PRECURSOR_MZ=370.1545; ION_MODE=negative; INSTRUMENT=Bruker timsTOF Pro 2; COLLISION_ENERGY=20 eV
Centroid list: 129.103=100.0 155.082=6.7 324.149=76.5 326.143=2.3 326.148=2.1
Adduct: [M+HCOO]-
Candidate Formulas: C12H25FN3O4P (-1.2 ppm), C16H24ClN3O2 (+1.8 ppm), C12H17F2N9 (-3.7 ppm), C11H25Cl2N7 (+4.5 ppm), C17H27NOS2 (+8.9 ppm); 31 CHNOPSFCl formulas within 10 ppm
Formula: C16H24ClN3O2
Fragments: 324.149 C16H23ClN3O2-, 155.082 C7H11N2O2-, 129.103 C6H13N2O-
Smiles: CCCNC(=O)C(C)NC(=O)NC(CC)c1ccc(Cl)cc1
Name: 2-({[1-(4-chlorophenyl)propyl]carbamoyl}amino)-N-propylpropanamide
